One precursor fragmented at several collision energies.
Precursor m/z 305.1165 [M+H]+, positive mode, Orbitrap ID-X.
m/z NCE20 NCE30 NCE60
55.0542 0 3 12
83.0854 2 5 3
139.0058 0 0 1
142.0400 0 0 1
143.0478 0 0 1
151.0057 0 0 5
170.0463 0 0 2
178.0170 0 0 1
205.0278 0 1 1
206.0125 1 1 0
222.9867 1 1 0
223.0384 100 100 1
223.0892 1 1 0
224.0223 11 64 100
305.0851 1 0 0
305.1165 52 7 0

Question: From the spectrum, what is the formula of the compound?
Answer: C15H17ClN4O
Question: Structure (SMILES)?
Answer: C1(NC(=O)c2ncn(-c3ccc(Cl)cc3)n2)CCCCC1
